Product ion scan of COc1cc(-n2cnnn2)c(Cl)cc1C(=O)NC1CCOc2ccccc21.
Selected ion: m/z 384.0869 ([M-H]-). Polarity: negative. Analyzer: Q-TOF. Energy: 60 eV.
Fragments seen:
strong (>30%): 137.9997 165.9942
medium (5-30%): 93.0349 105.0222 115.0305 118.0294 130.0173
Ion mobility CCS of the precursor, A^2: 190.2
